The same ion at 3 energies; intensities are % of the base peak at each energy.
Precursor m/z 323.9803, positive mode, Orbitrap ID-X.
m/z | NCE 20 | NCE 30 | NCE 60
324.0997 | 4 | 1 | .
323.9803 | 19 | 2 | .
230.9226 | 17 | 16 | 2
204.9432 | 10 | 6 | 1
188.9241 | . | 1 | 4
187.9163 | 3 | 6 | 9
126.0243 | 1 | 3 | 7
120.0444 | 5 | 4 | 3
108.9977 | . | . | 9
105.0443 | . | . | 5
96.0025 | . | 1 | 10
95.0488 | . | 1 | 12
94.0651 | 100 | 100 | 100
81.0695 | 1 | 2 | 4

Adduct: [M+H]+
Fragments: 230.9226 C6H4BrN2OS+; 204.9432 C5H6BrN2S+; 94.0651 C6H8N+
Formula: C12H10BrN3OS
Smiles: O=C(NN=Cc1ccc(Br)s1)Nc1ccccc1
